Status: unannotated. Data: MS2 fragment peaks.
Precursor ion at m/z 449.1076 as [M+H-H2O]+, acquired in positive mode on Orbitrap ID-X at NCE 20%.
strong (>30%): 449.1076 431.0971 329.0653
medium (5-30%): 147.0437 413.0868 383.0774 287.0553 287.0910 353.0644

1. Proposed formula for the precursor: C21H21O11+
2. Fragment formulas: 431.0971 C21H19O10+, 329.0653 C17H13O7+, 147.0437 C9H7O2+
3. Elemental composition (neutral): C21H22O12
4. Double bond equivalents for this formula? 11
5. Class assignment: Hydrolyzable tannins
6. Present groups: carboxylic acid, ester, phenol, alcohol, methoxy, glycoside, benzene ring
7. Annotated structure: COc1cc(C(=O)O)ccc1OC1OC(COC(=O)c2ccc(O)c(O)c2)C(O)C(O)C1O
